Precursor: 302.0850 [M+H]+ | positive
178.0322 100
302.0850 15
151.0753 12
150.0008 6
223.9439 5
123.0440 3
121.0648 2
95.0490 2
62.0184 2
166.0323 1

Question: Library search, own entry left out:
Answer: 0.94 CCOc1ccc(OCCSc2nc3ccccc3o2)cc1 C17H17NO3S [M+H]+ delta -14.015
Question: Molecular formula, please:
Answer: C16H15NO3S
Question: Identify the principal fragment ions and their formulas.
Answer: 178.0322 C9H8NOS+, 151.0753 C9H11O2+, 150.0008 C7H4NOS+, 123.0440 C7H7O2+
Question: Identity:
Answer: 2-(2-benzoxazol-2-ylthioethoxy)-1-methoxybenzene
Question: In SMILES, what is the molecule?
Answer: COc1ccccc1OCCSc1nc2ccccc2o1
Question: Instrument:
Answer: Orbitrap ID-X
Question: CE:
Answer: NCE 20%
